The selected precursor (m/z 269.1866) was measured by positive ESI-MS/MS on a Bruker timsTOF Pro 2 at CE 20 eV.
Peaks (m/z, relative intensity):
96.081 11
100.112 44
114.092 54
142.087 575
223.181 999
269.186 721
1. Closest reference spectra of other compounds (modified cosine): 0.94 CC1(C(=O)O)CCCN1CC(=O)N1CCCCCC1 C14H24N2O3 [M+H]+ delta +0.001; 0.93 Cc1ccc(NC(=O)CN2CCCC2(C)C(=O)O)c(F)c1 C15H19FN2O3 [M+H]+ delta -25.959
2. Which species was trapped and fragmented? [M+H]+
3. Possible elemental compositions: C7H24N8OS (-0.2 ppm), C11H25FN2O4 (-1.9 ppm), C14H24N2O3 (+2.4 ppm), C9H25ClN6O (+5.5 ppm), C14H24F4 (-7.8 ppm); 10 CHNOPSFCl formulas within 10 ppm
4. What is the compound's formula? C14H24N2O3
5. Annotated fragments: 223.181 C13H23N2O+, 142.087 C7H12NO2+, 114.092 C6H12NO+
6. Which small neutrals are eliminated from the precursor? CH2O2 (formic acid (or H2O + CO)) to 223.181
7. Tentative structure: CC1CCN(C(=O)CN2CCCC2(C)C(=O)O)CC1
